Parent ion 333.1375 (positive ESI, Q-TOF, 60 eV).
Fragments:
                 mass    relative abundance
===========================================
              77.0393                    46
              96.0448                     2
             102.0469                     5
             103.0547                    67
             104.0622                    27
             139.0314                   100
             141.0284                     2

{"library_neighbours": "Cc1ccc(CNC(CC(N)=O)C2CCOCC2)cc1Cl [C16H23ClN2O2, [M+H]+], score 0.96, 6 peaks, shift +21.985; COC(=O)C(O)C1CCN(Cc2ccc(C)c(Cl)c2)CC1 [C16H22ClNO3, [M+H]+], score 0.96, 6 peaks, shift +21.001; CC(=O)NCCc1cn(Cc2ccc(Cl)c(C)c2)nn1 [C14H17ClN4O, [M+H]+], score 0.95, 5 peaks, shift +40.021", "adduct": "[M+H]+", "formula": "C18H21ClN2O2", "precursor_ion": "C18H22ClN2O2+", "fragments": "139.0314 C8H8Cl+, 104.0622 C8H8+, 103.0547 C8H7+, 102.0469 C8H6+, 77.0393 C6H5+", "diagnostic_ions": "77.0393 = phenyl", "smiles": "Cc1ccc(CNCc2ccnc(OC3CCOC3)c2)cc1Cl"}
